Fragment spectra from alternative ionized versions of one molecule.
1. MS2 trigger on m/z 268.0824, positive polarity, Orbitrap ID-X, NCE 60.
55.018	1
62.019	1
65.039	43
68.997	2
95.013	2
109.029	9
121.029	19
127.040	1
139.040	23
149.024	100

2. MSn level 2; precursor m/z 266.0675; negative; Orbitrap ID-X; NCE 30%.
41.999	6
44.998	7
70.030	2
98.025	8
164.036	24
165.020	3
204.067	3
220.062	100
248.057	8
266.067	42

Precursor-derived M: 267.0751 from 268.0824 as [M+H]+, 267.0748 from 266.0675 as [M-H]-.
1. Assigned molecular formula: C12H13NO6
2. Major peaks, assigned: from the [M+H]+ precursor, 149.024 C8H5O3+; 121.029 C7H5O2+; 109.029 C6H5O2+; 65.039 C5H5+
3. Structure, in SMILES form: CC(O)(CNC(=O)c1ccc2c(c1)OCO2)C(=O)O
